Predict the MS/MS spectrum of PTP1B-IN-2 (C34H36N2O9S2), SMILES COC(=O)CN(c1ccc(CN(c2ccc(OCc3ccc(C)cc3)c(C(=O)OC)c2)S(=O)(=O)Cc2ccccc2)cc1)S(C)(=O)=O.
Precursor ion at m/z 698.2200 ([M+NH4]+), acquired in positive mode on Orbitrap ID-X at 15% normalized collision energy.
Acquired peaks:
91.054 (0.06) C7H7+, 105.070 (1.00) C8H9+, 119.085 (0.04), 178.086 (0.22) C10H12NO2+, 192.066 (0.06), 256.064 (0.10) C11H14NO4S+, 270.113 (0.60) C16H16NO3+, 282.149 (0.04), 283.083 (0.16), 284.086 (0.08), 374.176 (0.03)
